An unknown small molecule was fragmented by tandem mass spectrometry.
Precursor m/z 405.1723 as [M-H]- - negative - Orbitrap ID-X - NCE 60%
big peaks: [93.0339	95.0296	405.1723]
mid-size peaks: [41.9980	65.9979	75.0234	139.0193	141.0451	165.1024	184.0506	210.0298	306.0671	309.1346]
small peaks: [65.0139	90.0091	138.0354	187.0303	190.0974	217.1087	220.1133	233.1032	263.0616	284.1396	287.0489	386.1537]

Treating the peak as [M-H]- leaves a neutral of 405.1723 + 1.0073 = 406.1796 Da.
Candidates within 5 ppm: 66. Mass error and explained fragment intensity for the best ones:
C15H27FN6O4S -0.7 ppm, 86%
C13H21F3N10O2 -1.3 ppm, 88%
C23H23FN4O2 -2.3 ppm, 99%
C14H25F2N8O2P -2.6 ppm, 88%
C15H25ClF2N8O -3.0 ppm, 93%
Fragments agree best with C23H23FN4O2, which has 14 rings plus double bonds and a -2.3 ppm error.
Fragment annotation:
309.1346 C17H17N4O2-, loss of C6H5F
233.1032 C11H13N4O2-, loss of C12H9F
210.0298 C11H4N3O2-, loss of C12H18FN
184.0506 C10H6N3O-, loss of C13H16FNO
141.0451 C9H5N2-, loss of C14H17FN2O2
95.0296 C6H4F-, loss of C17H18N4O2
93.0339 C6H5O-, loss of C17H17FN4O
75.0234 C6H3-, loss of C17H19FN4O2
41.9980 CNO-, loss of C22H22FN3O; cyanate
Likely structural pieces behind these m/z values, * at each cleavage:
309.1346 *C(=O)Nc1c(C(=O)N2CCCCCC2)cnn1-c1ccccc1
233.1032 *C(=O)Nc1c(C(=O)N2CCCCCC2)cnn1*
210.0298 *C(=O)Nc1c(C(*)=O)cnn1-c1ccccc1
141.0451 *c1cnn(-c2ccccc2)c1*
Structure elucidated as O=C(Nc1c(C(=O)N2CCCCCC2)cnn1-c1ccccc1)c1cccc(F)c1; its formula is C23H23FN4O2.
